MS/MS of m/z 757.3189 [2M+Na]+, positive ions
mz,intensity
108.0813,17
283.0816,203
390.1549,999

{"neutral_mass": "367.1644", "formula": "C19H21N5O3", "smiles": "Cc1c(C(=O)NC(C)c2ccn(C)c2)nnn1-c1ccc2c(c1)OCCO2", "instrument": "Bruker timsTOF Pro 2", "collision_energy": "stepped 20/40/60 eV", "ccs": "285.6"}
